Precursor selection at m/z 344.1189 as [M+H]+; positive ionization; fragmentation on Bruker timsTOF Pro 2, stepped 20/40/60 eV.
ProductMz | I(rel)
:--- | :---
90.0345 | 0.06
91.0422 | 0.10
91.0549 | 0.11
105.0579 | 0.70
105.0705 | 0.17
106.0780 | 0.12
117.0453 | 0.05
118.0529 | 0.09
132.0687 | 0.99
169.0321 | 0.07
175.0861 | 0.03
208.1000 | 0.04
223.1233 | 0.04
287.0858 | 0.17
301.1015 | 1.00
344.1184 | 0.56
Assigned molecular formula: C16H17N5O2S. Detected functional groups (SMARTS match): aniline nitrogen, sulfonamide, benzene ring. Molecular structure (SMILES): Cc1ccc(C)c(S(=O)(=O)Nc2cccc(-c3nnnn3C)c2)c1.
